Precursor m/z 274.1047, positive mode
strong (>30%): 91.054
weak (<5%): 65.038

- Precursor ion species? [M+H]+
- What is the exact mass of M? 273.0977
- Which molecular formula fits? C13H14F3NO2
- Identify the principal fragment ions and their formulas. 91.054 C7H7+
- Class-specific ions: 91.054 = benzyl/tropylium
- Please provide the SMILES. O=C(O)C1CN(Cc2ccccc2)CC1C(F)(F)F
- Structure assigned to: 1-benzyl-4-(trifluoromethyl)pyrrolidine-3-carboxylic acid
- MS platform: Orbitrap ID-X
- CE: NCE 60%
